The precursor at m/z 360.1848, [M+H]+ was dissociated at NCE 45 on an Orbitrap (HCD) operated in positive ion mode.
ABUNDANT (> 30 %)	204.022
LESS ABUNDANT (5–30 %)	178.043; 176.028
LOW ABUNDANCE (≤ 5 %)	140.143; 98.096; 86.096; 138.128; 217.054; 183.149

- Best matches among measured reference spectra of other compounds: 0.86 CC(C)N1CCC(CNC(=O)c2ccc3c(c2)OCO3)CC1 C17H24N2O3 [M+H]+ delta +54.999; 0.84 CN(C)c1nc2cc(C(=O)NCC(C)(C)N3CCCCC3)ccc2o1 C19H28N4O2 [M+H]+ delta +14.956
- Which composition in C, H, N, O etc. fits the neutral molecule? C18H25N5OS
- Which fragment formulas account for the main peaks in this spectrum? 204.022 C9H6N3OS+; 178.043 C8H8N3S+; 176.028 C8H6N3S+; 140.143 C9H18N+; 98.096 C6H12N+; 86.096 C5H12N+
- Proposed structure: Cc1nc(-c2ncccn2)sc1C(=O)NCC1CCCN(C(C)C)C1
